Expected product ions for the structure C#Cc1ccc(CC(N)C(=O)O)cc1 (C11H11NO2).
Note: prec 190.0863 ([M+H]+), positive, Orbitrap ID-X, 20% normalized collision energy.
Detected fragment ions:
- <5%: 127.0540; 145.0647; 117.0696; 143.0729
- 5-30%: 155.0490; 131.0489
- >30%: 144.0807
